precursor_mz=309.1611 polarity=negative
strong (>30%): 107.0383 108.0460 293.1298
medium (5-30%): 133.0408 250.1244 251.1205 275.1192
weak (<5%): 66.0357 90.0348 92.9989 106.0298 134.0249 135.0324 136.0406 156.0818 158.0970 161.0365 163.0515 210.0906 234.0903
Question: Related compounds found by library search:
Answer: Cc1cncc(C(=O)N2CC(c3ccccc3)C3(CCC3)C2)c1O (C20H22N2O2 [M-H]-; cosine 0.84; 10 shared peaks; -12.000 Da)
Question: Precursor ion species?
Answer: [M-H]-
Question: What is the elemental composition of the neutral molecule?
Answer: C19H22N2O2
Question: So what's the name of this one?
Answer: 6-methyl-5-[6-(propan-2-yl)-1,2,3,4-tetrahydroisoquinoline-2-carbonyl]pyridin-2-ol
Question: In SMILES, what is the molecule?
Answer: Cc1nc(O)ccc1C(=O)N1CCc2cc(C(C)C)ccc2C1
Question: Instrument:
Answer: Bruker timsTOF Pro 2
Question: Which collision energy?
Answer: 60 eV
Question: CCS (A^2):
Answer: 189.2
